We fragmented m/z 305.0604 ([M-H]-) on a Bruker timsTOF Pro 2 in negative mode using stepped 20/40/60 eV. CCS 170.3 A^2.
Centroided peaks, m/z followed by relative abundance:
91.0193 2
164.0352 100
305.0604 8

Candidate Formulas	C14H14N2O4S (+0.8 ppm), C17H13F3S (-4.3 ppm), C15H15FN2S2 (+5.3 ppm), C20H9F3 (+6.7 ppm), C10H10N8O2S (+9.6 ppm); 71 CHNOPSFCl formulas within 10 ppm
Formula	C14H14N2O4S
Rdbe	9
Smiles	c1cc(C(=O)NC(CO)Cc2cncs2)cc2c1OCO2
